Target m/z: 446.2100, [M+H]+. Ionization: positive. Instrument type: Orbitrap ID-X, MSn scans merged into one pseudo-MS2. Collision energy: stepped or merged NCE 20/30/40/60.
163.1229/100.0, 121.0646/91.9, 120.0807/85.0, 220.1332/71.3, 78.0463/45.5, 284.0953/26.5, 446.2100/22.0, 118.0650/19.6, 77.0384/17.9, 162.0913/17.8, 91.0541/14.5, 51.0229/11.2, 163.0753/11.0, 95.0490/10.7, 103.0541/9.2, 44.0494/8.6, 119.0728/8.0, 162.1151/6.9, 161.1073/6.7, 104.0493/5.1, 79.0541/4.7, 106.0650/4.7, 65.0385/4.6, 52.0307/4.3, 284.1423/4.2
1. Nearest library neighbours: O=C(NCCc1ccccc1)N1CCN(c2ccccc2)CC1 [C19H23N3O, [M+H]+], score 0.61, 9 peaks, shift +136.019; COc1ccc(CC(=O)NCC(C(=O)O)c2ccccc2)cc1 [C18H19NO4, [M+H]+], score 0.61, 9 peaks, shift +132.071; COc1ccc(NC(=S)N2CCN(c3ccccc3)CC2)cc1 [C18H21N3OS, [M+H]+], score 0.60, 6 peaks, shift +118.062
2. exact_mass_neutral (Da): 445.2035
3. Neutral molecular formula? C23H31N3O4S
4. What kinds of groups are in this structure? amide; methoxy; aniline nitrogen; sulfonamide; benzene ring; piperazine
5. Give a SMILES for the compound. COc1ccc(CCC(=O)NCCCS(=O)(=O)N2CCN(c3ccccc3)CC2)cc1
